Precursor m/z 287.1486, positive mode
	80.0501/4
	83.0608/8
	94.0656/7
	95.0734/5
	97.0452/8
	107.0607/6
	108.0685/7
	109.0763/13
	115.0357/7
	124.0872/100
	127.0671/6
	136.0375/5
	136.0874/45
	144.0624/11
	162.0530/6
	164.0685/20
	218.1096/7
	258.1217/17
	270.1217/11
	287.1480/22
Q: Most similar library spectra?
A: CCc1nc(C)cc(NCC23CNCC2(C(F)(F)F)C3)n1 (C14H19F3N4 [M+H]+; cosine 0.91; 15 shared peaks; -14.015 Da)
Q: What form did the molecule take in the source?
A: [M+H]+
Q: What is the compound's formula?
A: C13H17F3N4
Q: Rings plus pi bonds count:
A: 6
Q: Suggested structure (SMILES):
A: C12(C(F)(F)F)CNCC1(CNc1cc(C)nc(C)n1)C2
Q: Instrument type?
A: Bruker timsTOF Pro 2
Q: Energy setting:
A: 40 eV
